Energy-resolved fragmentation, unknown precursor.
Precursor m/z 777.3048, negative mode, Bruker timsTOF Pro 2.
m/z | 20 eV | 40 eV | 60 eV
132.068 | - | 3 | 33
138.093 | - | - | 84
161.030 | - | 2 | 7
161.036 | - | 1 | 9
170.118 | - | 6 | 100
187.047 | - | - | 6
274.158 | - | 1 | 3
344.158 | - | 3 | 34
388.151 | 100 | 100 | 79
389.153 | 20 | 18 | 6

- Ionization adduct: [2M-H]-
- Give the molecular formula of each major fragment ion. 170.118 C9H16NO2-
- Deduce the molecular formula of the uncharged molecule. C17H22F3N3O4
- Which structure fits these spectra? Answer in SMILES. N1(c2ncccc2C(F)(F)F)CCCC(C(=O)N(CCOC)CC(=O)O)C1
